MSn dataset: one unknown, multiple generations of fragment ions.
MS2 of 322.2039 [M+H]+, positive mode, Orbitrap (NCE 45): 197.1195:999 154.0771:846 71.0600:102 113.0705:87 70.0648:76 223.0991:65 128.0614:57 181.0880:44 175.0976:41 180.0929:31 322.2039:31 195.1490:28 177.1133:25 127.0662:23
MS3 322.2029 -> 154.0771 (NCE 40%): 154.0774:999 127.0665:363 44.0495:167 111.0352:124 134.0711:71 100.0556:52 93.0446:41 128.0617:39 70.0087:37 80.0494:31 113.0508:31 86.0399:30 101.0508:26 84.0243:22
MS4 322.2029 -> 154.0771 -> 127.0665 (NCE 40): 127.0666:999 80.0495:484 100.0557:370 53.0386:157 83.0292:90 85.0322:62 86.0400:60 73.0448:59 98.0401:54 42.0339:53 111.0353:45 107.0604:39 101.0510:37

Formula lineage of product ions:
C16H25FN5O+ -(C9H16N2O)-> C7H9FN3+ -(CHN)-> C6H8FN2+
1. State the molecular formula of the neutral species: C16H24FN5O
2. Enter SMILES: Cc1ncnc(N2CCN(C(=O)NC3CCCCC3)CC2)c1F
3. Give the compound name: N-Cyclohexyl-4-(5-fluoro-6-methylpyrimidin-4-yl)piperazine-1-carboxamide
